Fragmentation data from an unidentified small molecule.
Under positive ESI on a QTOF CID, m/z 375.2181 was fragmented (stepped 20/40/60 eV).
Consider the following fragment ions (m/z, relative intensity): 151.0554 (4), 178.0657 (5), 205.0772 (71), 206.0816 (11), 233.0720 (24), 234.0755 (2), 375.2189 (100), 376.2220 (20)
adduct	[M+H]+
neutral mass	374.2107
precursor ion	C23H27N4O+
fragments	233.0720 C15H9N2O+; 205.0772 C14H9N2+
formula	C23H26N4O
rdbe	13
groups	amide, tertiary amine, benzene ring, pyridine, pyrrolidine
smiles	c1cnccc1-c1cc(C(=O)N2CCC(CN(C)CC)C2)c2ccccc2n1
